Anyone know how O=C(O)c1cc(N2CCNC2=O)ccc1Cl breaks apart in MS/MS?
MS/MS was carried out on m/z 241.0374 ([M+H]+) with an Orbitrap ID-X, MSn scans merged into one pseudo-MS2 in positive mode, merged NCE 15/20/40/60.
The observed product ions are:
intense (>30%): m/z 117.0571 [C8H7N+]; 195.0318 [C9H8ClN2O+]; 223.0267 [C10H8ClN2O2+]
moderate (5-30%): m/z 89.0384; 90.0463; 98.9995; 104.0493 [C7H6N+]; 125.0151 [C7H6Cl+]; 139.0057 [C6H4ClN2+]; 139.0182; 213.0424 [C9H10ClN2O2+]; 241.0373 [C10H10ClN2O3+]
faint (<5%): m/z 56.0494 [C3H6N+]; 139.9896 [C6H3ClNO+]; 152.0260 [C8H7ClN+]; 167.0006 [C7H4ClN2O+]
